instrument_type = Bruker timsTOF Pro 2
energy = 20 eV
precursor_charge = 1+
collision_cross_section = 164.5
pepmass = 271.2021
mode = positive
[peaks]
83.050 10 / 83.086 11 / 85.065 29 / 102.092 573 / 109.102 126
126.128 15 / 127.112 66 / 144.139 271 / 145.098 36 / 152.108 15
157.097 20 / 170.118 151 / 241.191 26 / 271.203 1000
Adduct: [M+H]+
Formula: C14H26N2O3
Smiles: C1OCCC1CNC(=O)NCC1CCOC1C(C)C
